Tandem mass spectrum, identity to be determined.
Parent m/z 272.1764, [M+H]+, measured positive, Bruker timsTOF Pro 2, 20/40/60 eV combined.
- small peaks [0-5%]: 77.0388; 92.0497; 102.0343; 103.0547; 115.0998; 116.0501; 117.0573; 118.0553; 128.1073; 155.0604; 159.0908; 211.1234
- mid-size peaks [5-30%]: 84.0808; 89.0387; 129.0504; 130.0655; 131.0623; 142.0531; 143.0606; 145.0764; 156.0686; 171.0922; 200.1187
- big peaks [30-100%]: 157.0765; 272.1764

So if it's [M+H]+, the molecule itself is 272.1764 - 1.0073 = 271.1691 Da.
The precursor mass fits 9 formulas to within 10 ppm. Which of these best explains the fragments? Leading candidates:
C13H22FN3O2 -1.8 ppm, 11%
C16H21N3O +2.4 ppm, 91%
C11H21F4N3 +7.2 ppm, 14%
C9H18FN9 +8.1 ppm, 76%
Selected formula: C16H21N3O (error +2.4 ppm, RDBE 8).
Consistent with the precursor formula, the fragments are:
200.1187 C12H14N3+, loss of C4H8O
171.0922 C11H11N2+, loss of C5H11NO
157.0765 C10H9N2+, loss of C6H13NO
156.0686 C10H8N2+, loss of C6H14NO
143.0606 C9H7N2+, loss of C7H15NO
142.0531 C9H6N2+, loss of C7H16NO
131.0623 C8H7N2+, loss of C8H15NO
Explained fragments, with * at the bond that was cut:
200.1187 *CCN(*)Cc1nc2ccccc2nc1C
157.0765 *Cc1nc2ccccc2nc1C
156.0686 *Cc1nc2ccccc2nc1C
143.0606 *c1nc2ccccc2nc1C
Best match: Cc1nc2ccccc2nc1CN1CCOCC1(C)C [C16H21N3O]
